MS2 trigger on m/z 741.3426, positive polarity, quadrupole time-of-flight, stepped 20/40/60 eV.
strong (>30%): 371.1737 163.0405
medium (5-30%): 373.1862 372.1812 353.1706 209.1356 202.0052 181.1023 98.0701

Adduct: [2M+H]+
Formula: C16H26N4O4S
Smiles: CCn1nccc1N1CCCC(NS(=O)(=O)CCC2CCCO2)C1=O
Name: N-[1-(1-ethyl-1H-pyrazol-5-yl)-2-oxopiperidin-3-yl]-2-(oxolan-2-yl)ethane-1-sulfonamide
